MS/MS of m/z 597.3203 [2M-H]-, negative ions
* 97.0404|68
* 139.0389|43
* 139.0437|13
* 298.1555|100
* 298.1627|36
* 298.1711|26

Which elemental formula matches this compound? C17H21N3O2. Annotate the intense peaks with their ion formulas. 298.1555 C17H20N3O2-; 139.0437 C10H5N-; 97.0404 C4H5N2O-. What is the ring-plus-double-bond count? 9. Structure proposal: Cc1[nH]c(=O)[nH]c1C(=O)NC1(c2ccccc2)CCCCC1. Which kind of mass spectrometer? Bruker timsTOF Pro 2. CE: 60 eV. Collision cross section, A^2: 251.4.
